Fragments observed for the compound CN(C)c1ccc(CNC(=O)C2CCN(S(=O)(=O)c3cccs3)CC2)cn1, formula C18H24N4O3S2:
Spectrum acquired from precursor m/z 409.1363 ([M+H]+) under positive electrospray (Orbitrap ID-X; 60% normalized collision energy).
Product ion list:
peak_list <- data.frame(mz_array = c(93.057, 94.065, 106.065, 123.091, 135.091, 136.099, 150.102, 206.128),
  intensity_array = c(0.031, 0.108, 0.038, 0.053, 1.000, 0.027, 0.048, 0.040))
